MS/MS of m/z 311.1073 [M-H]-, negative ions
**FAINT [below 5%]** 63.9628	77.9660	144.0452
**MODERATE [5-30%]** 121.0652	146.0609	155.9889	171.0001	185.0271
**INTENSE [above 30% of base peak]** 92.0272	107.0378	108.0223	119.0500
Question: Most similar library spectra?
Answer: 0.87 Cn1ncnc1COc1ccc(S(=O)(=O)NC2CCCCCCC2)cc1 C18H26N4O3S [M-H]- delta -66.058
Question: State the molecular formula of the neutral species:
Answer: C14H20N2O4S
Question: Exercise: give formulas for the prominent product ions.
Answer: 185.0271 C8H9O3S-; 155.9889 C6H4O3S-; 121.0652 C8H9O-; 119.0500 C8H7O-; 92.0272 C6H4O-
Question: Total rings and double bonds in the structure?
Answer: 6
Question: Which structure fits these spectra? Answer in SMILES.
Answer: CCOc1ccc(S(=O)(=O)NC2CCCC2C(N)=O)cc1
Question: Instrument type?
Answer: Bruker timsTOF Pro 2
Question: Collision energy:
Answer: 60 eV
Question: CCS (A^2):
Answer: 176.3
